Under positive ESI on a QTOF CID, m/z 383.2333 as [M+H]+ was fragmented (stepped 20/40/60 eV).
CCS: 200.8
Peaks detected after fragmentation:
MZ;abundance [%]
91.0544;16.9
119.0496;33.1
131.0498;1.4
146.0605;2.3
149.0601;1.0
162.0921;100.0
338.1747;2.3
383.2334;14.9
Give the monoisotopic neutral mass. 382.2256. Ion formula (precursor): C23H31N2O3+. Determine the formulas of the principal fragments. 162.0921 C10H12NO+, 119.0496 C8H7O+, 91.0544 C7H7+. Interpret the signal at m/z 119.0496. C8H7O+. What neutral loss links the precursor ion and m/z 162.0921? C13H19NO2. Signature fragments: 91.0544 = benzyl/tropylium. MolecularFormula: C23H30N2O3. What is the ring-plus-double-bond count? 10. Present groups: amide; tertiary amine; benzene ring. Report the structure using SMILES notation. O(CC)c1cc2c(cc1OCC)CN(C(=O)c1ccccc1CN(C)C)CC2.
